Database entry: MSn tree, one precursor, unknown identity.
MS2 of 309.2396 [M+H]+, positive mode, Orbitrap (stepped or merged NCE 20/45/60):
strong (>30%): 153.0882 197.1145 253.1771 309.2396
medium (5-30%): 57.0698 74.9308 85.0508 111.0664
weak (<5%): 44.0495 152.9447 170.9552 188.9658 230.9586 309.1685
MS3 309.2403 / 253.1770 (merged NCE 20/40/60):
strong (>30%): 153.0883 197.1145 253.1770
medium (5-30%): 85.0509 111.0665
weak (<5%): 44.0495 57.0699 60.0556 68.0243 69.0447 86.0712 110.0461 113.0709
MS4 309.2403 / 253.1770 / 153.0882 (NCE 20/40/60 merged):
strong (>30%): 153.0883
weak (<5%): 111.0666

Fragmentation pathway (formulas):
C15H29N6O+, minus C4H8 gives C11H21N6O+
1. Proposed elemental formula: C15H28N6O
2. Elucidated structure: CCC(C)Nc1nc(NC(C)(C)C)nc(N2CCOCC2)n1
